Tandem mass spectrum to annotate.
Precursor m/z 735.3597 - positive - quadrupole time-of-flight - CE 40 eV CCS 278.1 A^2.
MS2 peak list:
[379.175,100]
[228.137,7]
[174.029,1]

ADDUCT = [2M+Na]+
FORMULA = C19H24N4O3
SMILES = O(C)c1nccc(NC(=O)N2CCCC(CO)(Cc3ccccc3)C2)n1
NAME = 3-benzyl-3-(hydroxymethyl)-N-(2-methoxypyrimidin-4-yl)piperidine-1-carboxamide
